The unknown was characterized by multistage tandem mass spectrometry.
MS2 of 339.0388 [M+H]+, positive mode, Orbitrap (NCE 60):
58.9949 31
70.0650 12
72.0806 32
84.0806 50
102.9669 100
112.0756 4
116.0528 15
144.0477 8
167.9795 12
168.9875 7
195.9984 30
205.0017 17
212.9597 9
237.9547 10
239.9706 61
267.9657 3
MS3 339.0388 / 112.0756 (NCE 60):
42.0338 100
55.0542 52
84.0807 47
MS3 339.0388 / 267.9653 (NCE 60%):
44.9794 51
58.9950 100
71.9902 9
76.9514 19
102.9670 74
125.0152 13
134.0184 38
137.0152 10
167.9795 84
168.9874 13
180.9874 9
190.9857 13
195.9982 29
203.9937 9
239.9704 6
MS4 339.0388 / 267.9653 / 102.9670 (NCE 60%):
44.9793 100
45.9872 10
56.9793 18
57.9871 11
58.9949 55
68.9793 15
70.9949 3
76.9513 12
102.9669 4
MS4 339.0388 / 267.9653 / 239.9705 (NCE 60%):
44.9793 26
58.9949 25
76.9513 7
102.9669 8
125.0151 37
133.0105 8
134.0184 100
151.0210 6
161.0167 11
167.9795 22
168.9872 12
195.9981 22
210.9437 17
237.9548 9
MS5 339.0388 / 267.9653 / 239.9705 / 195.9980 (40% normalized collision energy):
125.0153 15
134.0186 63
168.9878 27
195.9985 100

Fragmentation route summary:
C15H16ClN2OS2+, minus C9H6ClNS2 gives C6H10NO+
C15H16ClN2OS2+, minus C4H9N gives C11H7ClNOS2+, minus CO gives C10H7ClNS2+, minus CS gives C9H7ClNS+
Formula: C15H15ClN2OS2
Smiles: O=C(CSc1nc(-c2ccc(Cl)cc2)cs1)N1CCCC1
